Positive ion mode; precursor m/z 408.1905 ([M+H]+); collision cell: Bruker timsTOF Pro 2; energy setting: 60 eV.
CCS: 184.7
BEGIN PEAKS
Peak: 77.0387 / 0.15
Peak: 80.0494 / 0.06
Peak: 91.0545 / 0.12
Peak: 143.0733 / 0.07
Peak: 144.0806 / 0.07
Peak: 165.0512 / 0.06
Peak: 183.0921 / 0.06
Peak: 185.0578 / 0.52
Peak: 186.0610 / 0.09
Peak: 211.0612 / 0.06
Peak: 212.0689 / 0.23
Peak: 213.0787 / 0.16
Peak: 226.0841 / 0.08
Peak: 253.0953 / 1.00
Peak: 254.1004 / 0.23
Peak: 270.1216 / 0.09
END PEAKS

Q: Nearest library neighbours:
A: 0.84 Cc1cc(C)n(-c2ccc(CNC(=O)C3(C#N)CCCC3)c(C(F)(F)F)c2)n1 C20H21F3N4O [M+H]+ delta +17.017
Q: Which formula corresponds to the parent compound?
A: C21H24F3N3O2
Q: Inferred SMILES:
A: FC(F)(F)c1cc(-n2nc(C)cc2C)ccc1CNC(=O)C1CC12CCOCC2
